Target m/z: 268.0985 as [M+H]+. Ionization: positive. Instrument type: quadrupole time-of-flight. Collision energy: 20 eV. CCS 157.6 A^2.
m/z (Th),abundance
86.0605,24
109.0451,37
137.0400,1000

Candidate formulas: C13H14FNO4 (+2.0 ppm), C9H13N7OS (+3.7 ppm), C16H13NO3 (+6.3 ppm), C11H11F2N5O (-7.3 ppm), C11H14ClN5O (+9.5 ppm); 20 CHNOPSFCl formulas within 10 ppm. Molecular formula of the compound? C13H14FNO4. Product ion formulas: 137.0400 C8H6FO+, 109.0451 C7H6F+. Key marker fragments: 109.0451 = fluorobenzyl. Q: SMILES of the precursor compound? Cc1cc(C(=O)N2CCOCC2C(=O)O)ccc1F.
